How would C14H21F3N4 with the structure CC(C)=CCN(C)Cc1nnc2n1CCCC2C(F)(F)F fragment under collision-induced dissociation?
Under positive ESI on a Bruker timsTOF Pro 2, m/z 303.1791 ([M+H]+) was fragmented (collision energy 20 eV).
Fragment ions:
| m/z | rel. int. |
|---|---|
| 69.0705 | 4 |
| 112.1125 | 83 |
| 192.0747 | 44 |
| 235.1169 | 100 |
| 303.1795 | 24 |
